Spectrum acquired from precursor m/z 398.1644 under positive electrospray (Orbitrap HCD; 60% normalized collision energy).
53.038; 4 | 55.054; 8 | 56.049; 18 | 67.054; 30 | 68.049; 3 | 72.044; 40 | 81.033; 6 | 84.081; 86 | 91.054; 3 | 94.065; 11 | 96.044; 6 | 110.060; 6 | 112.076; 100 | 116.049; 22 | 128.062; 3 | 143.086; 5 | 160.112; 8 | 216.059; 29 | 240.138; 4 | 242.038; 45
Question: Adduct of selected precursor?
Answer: [M+H]+
Question: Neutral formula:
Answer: C20H23N5O2S
Question: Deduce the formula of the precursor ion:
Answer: C20H24N5O2S+
Question: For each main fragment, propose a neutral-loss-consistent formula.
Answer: 242.038 C12H8N3OS+; 112.076 C6H10NO+; 84.081 C5H10N+
Question: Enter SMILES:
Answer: CN(C)C(=O)N1CCC(C(=O)Nc2ncc(Cc3ccc(C#N)cc3)s2)CC1
